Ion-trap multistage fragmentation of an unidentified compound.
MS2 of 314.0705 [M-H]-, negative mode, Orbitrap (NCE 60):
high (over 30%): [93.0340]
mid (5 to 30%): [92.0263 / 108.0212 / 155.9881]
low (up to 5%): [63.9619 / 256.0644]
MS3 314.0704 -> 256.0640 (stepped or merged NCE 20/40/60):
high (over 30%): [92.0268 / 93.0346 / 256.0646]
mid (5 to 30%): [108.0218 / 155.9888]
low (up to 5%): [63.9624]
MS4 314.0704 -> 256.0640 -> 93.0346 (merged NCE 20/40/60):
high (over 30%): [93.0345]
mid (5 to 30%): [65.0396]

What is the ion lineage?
C13H16NO6S- -(C2H2O2)-> C11H14NO4S- -(C5H9NO3S)-> C6H5O-
Composition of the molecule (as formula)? C13H17NO6S. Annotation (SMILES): CC1(NS(=O)(=O)c2ccc(OCC(=O)O)cc2)CCOC1.
